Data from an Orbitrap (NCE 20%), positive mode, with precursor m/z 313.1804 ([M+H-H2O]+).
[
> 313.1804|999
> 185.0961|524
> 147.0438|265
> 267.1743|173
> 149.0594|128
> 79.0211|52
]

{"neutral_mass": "330.1831", "candidate_formulas": "C17H27FO5 (-1.7 ppm), C20H26O4 (+1.8 ppm), C21H22N4 (-2.3 ppm), C8H21F3N10O (-4.5 ppm); 17 CHNOPSFCl formulas within 5 ppm", "formula": "C20H26O4", "precursor_ion": "C20H25O3+", "fragments": "267.1743 C19H23O+, 185.0961 C13H13O+, 149.0594 C9H9O2+, 147.0438 C9H7O2+", "class": "Lipids and lipid-like molecules > Prenol lipids > Diterpenoids", "smiles": "CC(C)(O)c1ccc2c(c1)C(=O)CC1C(C)(C(=O)O)CCCC21C", "name": "15-Hydroxy-7-oxodehydroabietic acid"}
